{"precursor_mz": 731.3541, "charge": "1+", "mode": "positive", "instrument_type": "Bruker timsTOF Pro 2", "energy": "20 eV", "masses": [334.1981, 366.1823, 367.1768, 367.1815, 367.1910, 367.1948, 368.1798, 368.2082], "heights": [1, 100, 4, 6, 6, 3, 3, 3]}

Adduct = [2M+H]+
Neutral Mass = 365.1739
Formula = C21H23N3O3
Rdbe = 12
